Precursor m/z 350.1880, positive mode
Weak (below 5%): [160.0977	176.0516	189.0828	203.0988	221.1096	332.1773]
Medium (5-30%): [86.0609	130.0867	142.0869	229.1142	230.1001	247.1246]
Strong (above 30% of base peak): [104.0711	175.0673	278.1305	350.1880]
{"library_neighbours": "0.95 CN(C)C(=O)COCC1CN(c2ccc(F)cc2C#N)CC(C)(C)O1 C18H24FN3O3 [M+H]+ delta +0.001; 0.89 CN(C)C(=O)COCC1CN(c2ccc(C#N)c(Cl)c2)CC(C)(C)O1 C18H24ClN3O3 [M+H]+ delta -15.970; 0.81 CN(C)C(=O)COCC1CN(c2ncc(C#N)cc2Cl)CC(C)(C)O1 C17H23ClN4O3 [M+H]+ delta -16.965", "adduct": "[M+H]+", "candidate_formulas": "C18H24FN3O3 (+1.6 ppm), C21H23N3O2 (+4.9 ppm), C18H24F5N (-6.2 ppm); 39 CHNOPSFCl formulas within 10 ppm", "formula": "C18H24FN3O3", "fragments": "278.1305 C14H17FN3O2+; 175.0673 C10H8FN2+; 104.0711 C4H10NO2+", "smiles": "O=C(COCC1CN(c2cccc(F)c2C#N)CC(C)(C)O1)N(C)C", "instrument": "Bruker timsTOF Pro 2", "collision_energy": "20 eV", "ccs": "178.4"}
